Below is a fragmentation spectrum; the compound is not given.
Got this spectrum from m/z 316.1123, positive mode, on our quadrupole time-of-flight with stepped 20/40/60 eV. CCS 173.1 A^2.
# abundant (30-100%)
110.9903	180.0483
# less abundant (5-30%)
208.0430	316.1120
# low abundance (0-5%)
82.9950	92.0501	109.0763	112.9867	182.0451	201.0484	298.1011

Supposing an [M+H]+ ion, M works out to 316.1123 - 1.0073 = 315.1050 Da.
Entry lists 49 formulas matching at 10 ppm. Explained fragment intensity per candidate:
C13H18FN3O3S -0.8 ppm, 94%
C16H17N3O2S +2.8 ppm, 96%
C13H21N3O2S2 -7.9 ppm, 94%
Tie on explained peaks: C16H17N3O2S vs C13H21N3O2S2. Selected C16H17N3O2S at +2.8 ppm, RDBE 10.
Going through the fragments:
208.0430 C10H10NO2S+, loss of C6H8N2
180.0483 C9H10NOS+, loss of C7H8N2O
110.9903 C5H3OS+, loss of C11H15N3O
Which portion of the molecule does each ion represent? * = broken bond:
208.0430 *C(=O)C1CCCN1C(=O)c1cccs1
180.0483 *C1CCCN1C(=O)c1cccs1
110.9903 *C(=O)c1cccs1
Record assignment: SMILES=Cc1ccnc(NC(=O)C2CCCN2C(=O)c2cccs2)c1; formula=C16H17N3O2S
